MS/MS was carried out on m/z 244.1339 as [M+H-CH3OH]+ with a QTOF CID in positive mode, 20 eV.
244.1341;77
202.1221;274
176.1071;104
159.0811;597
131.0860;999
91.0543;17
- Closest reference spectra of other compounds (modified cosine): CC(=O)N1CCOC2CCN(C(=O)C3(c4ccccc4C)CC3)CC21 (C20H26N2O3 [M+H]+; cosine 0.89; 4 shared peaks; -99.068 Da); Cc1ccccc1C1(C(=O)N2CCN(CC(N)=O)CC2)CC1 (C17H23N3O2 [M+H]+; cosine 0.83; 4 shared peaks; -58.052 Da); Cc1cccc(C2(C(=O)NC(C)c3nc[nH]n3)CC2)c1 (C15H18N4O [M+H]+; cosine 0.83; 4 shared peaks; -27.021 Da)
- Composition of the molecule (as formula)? C16H21NO3
- Note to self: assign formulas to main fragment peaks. 202.1221 C13H16NO+, 159.0811 C11H11O+, 131.0860 C10H11+
- Unsaturation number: 7
- Structure, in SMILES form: COC(=O)CC(C)NC(=O)C1(c2ccccc2C)CC1
